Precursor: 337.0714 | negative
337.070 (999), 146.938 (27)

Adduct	[M-H]-
Neutral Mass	338.0790
Candidate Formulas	C19H14O6 (-1.1 ppm), C10H16FN4O6P (-1.4 ppm), C10H16F2N6OS2 (-2.5 ppm), C12H20ClN2O5P (-3.4 ppm); 53 CHNOPSFCl formulas within 5 ppm
Formula	C19H14O6
Instrument	Orbitrap ID-X
Collision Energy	20% (normalized)
